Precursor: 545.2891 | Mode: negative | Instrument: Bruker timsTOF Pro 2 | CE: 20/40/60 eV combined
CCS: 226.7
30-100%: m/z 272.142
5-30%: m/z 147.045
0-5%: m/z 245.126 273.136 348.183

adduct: [2M-H]-
formula: C15H19N3O2
smiles: CCc1c(NC(=O)CCc2cccc(O)c2)cnn1C
